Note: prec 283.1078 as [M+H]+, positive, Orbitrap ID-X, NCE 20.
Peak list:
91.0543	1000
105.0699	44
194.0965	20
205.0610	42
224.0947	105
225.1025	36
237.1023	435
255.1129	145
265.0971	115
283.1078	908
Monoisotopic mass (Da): 282.1004
Parent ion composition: C16H15N2O3+
m/z 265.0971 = C16H13N2O2+
Which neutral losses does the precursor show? H2O (water) to 265.0971, CO (carbon monoxide) to 255.1129, CH2O2 (formic acid (or H2O + CO)) to 237.1023
Suggest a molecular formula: C16H14N2O3
Ring/double-bond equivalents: 11
Identify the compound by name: bendazac
2D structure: O=C(O)COc1nn(Cc2ccccc2)c2ccccc12
